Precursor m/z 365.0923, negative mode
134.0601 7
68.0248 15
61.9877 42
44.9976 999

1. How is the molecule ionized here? [M+HCOO]-
2. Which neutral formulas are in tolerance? C14H16N4O3S (-0.7 ppm), C11H20ClF3N2OS (+1.3 ppm), C10H20F3N2O2PS (+1.8 ppm), C9H20O12 (-4.3 ppm); 37 CHNOPSFCl formulas within 5 ppm
3. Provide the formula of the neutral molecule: C14H16N4O3S
4. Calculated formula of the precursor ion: C15H17N4O5S-
5. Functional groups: ketone; sulfonamide; benzene ring
6. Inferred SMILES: CC(=O)c1ccc(S(=O)(=O)N2CC(Cn3cncn3)C2)cc1
7. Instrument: Orbitrap ID-X
8. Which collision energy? 60% (normalized)
